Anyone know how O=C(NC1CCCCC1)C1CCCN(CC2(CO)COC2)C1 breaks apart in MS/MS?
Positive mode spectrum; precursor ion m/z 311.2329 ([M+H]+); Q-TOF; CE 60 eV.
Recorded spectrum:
m/z 70.066  17% | 84.081  33% | 96.081  26% | 98.060  31% | 98.097  100% | 123.092  39% | 126.091  15% | 136.112  17%.
